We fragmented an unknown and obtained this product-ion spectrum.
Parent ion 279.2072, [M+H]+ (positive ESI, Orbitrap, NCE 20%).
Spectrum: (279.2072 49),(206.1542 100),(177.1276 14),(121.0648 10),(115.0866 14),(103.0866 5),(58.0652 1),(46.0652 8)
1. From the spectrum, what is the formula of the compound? C16H26N2O2
2. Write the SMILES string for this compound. CCCCOc1cccc(CCNCC(=O)N(C)C)c1
3. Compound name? Evenamide
